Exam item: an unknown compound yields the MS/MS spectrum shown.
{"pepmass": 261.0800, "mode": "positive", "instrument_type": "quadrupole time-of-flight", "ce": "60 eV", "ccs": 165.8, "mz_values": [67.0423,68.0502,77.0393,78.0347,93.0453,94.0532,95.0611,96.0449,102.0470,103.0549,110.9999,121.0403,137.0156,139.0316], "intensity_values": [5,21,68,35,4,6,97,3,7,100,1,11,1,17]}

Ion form [M+H]+; neutral M computed as 261.0800 - 1.0073 = 260.0727.
Taking C14H13ClN2O from the 30 candidates at 10 ppm (+4.2 ppm error, RDBE 9).
Formulas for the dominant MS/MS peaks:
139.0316 C8H8Cl+, loss of C6H6N2O
103.0549 C8H7+, loss of C6H7ClN2O
95.0611 C5H7N2+, loss of C9H7ClO
78.0347 C5H4N+, loss of C9H10ClNO
77.0393 C6H5+, loss of C8H9ClN2O; phenyl
Substructures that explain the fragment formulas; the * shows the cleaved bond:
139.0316 *C(C)c1ccc(Cl)cc1
103.0549 *c1ccc(C(*)C)cc1
95.0611 *Nc1cccnc1
78.0347 *c1cccnc1
Assigned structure c1cc(Cl)ccc1C(C)C(=O)Nc1cccnc1; molecular formula C14H13ClN2O.
